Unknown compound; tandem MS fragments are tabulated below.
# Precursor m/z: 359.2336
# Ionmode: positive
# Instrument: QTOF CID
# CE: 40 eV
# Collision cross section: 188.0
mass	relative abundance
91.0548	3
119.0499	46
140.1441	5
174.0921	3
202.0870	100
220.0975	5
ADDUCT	[M+H]+
FORMULA	C21H30N2O3
SMILES	O=C(NCC1(CCO)CCCCC1)c1cccc(CN2CCCC2=O)c1
